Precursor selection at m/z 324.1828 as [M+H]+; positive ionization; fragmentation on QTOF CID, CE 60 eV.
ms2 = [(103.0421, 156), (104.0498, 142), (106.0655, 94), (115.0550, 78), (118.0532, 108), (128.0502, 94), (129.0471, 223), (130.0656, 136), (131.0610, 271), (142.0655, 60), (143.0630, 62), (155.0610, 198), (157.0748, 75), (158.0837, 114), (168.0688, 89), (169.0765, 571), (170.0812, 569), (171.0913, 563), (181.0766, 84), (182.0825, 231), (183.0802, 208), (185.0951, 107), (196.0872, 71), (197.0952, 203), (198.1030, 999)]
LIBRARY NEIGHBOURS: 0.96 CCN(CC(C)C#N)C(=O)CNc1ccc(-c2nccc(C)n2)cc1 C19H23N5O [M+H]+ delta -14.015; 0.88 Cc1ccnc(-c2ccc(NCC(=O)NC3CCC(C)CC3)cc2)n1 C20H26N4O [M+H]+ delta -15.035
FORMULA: C18H21N5O
FRAGMENTS: 198.1030 C12H12N3+; 182.0825 C12H10N2+; 171.0913 C11H11N2+; 169.0765 C11H9N2+; 158.0837 C10H10N2+; 155.0610 C10H7N2+; 104.0498 C7H6N+; 103.0421 C7H5N+
SMILES: c1(-c2nccc(C)n2)ccc(NCC(=O)N(CC)CCC#N)cc1
